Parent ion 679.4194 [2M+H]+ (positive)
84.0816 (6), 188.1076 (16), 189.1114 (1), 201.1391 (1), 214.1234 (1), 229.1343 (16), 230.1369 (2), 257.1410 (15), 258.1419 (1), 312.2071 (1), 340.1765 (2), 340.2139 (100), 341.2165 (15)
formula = C19H25N5O
fragments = 340.2139 C19H26N5O+; 257.1410 C14H17N4O+; 84.0816 C5H10N+
smiles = Cc1ccc2c(c1)N(C(=O)c1nnn(C3CCNCC3)c1C)CCC2
instrument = Bruker timsTOF Pro 2
collision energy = stepped 20/40/60 eV
ccs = 266.0
